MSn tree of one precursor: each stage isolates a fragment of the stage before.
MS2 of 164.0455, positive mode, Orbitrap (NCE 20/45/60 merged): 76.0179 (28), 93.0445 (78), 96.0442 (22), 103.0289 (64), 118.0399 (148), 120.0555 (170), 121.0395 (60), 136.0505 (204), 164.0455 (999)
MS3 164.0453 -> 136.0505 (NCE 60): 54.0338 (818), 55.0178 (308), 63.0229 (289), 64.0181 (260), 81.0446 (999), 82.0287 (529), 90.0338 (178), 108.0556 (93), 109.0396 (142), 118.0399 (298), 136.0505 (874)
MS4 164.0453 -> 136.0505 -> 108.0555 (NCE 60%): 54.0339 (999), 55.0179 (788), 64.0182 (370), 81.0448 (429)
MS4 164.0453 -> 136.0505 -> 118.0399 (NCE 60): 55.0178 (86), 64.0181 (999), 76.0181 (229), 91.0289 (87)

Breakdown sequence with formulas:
C7H6N3O2+ -(CO)-> C6H6N3O+ -(CO)-> C5H6N3+
C7H6N3O2+ -(CO)-> C6H6N3O+ -(H2O)-> C6H4N3+
How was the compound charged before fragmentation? [M+H]+
Neutral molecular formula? C7H5N3O2
Identify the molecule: 3H-IMIDAZO[4,5-B]PYRIDINE-6-CARBOXYLIC ACID
Identify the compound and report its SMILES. O=C(O)c1cnc2nc[nH]c2c1
